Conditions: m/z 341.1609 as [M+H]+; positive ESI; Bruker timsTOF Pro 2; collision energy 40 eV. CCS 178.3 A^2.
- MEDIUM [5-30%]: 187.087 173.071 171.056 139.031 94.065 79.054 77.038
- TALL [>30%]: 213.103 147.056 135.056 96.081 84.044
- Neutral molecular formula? C18H20N4O3
- Report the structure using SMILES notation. O=C1CCC(C(=O)NC2CC3(C2)CC3Nc2nc3ccccc3o2)N1
